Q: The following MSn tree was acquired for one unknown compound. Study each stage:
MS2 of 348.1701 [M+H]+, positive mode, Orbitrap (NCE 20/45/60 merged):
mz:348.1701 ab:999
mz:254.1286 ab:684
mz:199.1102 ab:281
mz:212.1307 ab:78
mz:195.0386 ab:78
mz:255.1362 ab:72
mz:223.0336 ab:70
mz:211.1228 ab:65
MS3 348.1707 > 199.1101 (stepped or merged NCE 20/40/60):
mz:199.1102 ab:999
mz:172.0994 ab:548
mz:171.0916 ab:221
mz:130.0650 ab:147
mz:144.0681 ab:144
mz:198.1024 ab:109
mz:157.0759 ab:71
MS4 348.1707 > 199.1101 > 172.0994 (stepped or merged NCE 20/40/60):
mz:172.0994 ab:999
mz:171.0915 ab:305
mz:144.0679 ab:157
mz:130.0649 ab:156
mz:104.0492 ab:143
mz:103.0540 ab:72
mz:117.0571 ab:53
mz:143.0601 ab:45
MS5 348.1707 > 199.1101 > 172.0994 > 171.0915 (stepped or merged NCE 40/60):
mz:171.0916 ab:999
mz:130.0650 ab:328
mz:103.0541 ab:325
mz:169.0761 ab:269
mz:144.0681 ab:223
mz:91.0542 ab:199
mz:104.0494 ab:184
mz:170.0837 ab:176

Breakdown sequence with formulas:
C21H22N3O2+ -(C9H9O2)-> C12H13N3+ -(CHN)-> C11H12N2+ -(H)-> C11H11N2+
- Anyone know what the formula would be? C21H21N3O2
- Give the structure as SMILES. CC(Oc1ccccc1)C(=O)Nc1cccc(-c2cnc3n2CCC3)c1
